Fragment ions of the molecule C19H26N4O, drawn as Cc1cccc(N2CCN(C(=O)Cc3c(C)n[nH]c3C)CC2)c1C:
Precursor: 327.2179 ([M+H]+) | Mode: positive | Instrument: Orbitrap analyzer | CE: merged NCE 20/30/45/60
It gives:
[68.049,11] C4H6N+ | [109.076,100] C6H9N2+ | [133.089,12] C9H11N+ | [148.112,22] C10H14N+ | [191.154,37] C12H19N2+ | [206.129,5] C11H16N3O+ | [284.177,6] C17H22N3O+ | [327.219,66] C19H27N4O+
